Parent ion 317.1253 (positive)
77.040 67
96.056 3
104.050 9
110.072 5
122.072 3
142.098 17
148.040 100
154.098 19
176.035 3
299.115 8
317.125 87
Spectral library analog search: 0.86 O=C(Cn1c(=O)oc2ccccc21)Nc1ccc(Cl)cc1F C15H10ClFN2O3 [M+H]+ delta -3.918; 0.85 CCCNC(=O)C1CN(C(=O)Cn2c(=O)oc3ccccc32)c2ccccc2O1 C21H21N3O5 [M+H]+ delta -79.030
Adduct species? [M+H]+
Monoisotopic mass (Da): 316.1172
Possible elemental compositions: C15H16N4O4 (+2.7 ppm), C12H26ClO5P (-8.3 ppm), C9H21ClN4O6 (+9.7 ppm); 52 CHNOPSFCl formulas within 10 ppm
Anyone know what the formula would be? C15H16N4O4
What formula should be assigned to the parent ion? C15H17N4O4+
Main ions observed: 154.098 C7H12N3O+, 148.040 C8H6NO2+, 142.098 C6H12N3O+, 104.050 C7H6N+, 77.040 C6H5+
Double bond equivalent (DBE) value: 10
Can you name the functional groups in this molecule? amide, methoxy, benzene ring, pyrazole
Any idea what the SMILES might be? COCCn1ccc(NC(=O)Cn2c(=O)oc3ccccc32)n1
Instrument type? Bruker timsTOF Pro 2
CE: 20/40/60 eV combined
CCS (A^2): 172.9
